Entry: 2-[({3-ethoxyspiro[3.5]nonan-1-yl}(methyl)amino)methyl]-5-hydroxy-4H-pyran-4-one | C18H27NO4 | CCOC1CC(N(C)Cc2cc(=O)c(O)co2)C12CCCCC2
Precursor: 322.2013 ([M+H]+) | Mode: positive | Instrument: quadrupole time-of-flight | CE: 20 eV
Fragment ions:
+++ [> 30 %]: 322.202 [C18H28NO4+] 121.102 [C9H13+] 167.144 [C11H19O+]. ++ [5–30 %]: 276.160 [C16H22NO3+] 85.065 [C5H9O+] 93.070 [C7H9+] 156.066 [C7H10NO3+] 79.054 [C6H7+].
CCS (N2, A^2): 178.9
